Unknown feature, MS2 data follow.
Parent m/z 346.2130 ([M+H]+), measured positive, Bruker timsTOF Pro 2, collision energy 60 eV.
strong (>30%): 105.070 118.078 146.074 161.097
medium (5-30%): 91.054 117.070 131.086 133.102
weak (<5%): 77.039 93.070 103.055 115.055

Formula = C19H27N3O3
Smiles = CC(C)(C)c1ccc(C(=O)NCC(=O)NC2CCNC(=O)CC2)cc1
